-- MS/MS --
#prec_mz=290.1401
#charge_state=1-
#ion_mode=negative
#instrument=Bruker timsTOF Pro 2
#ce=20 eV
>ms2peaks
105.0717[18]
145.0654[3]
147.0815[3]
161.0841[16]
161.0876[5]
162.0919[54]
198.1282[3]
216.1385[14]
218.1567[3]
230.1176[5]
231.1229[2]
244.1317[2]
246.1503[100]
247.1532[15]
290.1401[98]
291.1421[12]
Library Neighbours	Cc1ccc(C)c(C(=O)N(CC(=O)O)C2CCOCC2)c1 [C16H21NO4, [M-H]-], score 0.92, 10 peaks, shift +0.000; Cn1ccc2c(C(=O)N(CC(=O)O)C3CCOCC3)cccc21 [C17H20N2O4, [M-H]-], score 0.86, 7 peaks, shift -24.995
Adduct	[M-H]-
Neutral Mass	291.1471
Formula	C16H21NO4
Fragments	246.1503 C15H20NO2-, 230.1176 C14H16NO2-, 216.1385 C14H18NO-, 162.0919 C10H12NO-, 105.0717 C8H9-
Neutral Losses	CO2 (carbon dioxide) to 246.1503, C2H4O2 (acetic acid) to 230.1176
Smiles	Cc1cccc(C(=O)N(CC(=O)O)C2CCOCC2)c1C
